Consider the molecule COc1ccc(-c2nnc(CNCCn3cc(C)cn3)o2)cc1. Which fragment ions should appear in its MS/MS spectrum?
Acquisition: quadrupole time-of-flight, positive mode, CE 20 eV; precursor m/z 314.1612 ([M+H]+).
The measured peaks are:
idx	Ion m/z	INTENSITY	Annotation
1	83.0605	9	C4H7N2+
2	138.1030	100	C7H12N3+
3	177.0663	6	C9H9N2O2+
4	232.1085	4	C12H14N3O2+
5	314.1616	11	C16H20N5O2+
CCS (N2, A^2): 178.2
